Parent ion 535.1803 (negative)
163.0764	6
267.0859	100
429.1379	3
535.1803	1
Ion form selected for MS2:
[M-H]-
Uncharged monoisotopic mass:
536.1894
State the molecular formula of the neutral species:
C26H32O12
Precursor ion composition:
C26H31O12-
What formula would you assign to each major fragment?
163.0764 C10H11O2-
Which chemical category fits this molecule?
Carbohydrates and carbohydrate conjugates
What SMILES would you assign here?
CC(=O)OC(C)C(O)(Cc1ccc(O)cc1)C(=O)OCc1ccc(OC2OC(CO)C(O)C(O)C2O)cc1
MS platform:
Orbitrap ID-X
Collision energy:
15% (normalized)
